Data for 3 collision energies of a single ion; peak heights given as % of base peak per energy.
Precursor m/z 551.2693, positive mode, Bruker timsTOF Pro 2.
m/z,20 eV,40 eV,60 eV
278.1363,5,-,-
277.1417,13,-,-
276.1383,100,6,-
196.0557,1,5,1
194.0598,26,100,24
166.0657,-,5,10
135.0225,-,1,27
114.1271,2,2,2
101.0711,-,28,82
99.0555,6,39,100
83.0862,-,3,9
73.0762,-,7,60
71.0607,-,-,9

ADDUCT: [2M+H]+
FRAGMENTS: 135.0225 C3H7N2O2S+; 101.0711 C4H9N2O+; 99.0555 C4H7N2O+; 73.0762 C3H9N2+
FORMULA: C11H21N3O3S
SMILES: C1CN(S(=O)(=O)N(C)C2CCCCC2)CC(=O)N1
